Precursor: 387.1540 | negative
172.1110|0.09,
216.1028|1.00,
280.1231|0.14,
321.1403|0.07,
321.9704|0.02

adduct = [M+HCOO]-
neutral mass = 342.1555
formula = C17H21F3N2O2
fragments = 321.1403 C17H19F2N2O2-, 216.1028 C13H14NO2-
groups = amide, benzene ring, trifluoromethyl
smiles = CC(C)(C)c1ccc(C(=O)NCC(=O)N2CCC2C(F)(F)F)cc1
instrument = Bruker timsTOF Pro 2
collision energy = 40 eV
ccs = 205.6
